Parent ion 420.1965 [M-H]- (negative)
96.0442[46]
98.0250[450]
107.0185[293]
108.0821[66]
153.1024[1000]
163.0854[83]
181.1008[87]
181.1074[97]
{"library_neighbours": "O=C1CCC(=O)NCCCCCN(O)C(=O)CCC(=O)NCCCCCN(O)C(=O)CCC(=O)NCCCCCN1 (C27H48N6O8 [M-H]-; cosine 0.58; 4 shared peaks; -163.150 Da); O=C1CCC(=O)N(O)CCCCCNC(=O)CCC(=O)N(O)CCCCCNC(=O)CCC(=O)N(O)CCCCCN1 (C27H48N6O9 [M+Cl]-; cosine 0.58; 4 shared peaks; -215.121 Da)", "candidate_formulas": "C21H31N3O4S (+0.6 ppm), C22H27N7S (-2.6 ppm), C24H30F3NS (-3.2 ppm), C16H29ClFN7O3 (+7.9 ppm), C18H32F5NO2S (-8.6 ppm); 100 CHNOPSFCl formulas within 10 ppm", "formula": "C21H31N3O4S", "fragments": "153.1024 C8H13N2O-; 108.0821 C7H10N-; 107.0185 C3H7O2S-; 98.0250 C4H4NO2-; 96.0442 C5H6NO-", "name": "1-(2-ethylphenyl)-5-oxo-N-[1-(propane-1-sulfonyl)piperidin-4-yl]pyrrolidine-3-carboxamide", "smiles": "CCCS(=O)(=O)N1CCC(NC(=O)C2CC(=O)N(c3ccccc3CC)C2)CC1", "instrument": "Bruker timsTOF Pro 2", "collision_energy": "60 eV", "ccs": "202.6"}
